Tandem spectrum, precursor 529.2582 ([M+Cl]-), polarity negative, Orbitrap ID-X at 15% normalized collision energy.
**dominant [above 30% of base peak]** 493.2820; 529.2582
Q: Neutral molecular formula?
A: C28H38N4O4
Q: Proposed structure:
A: CCOC(=O)c1c(C)[nH]c(C(=O)N2CCC(C(C)C(=O)N3CCN(c4ccccc4)CC3)CC2)c1C
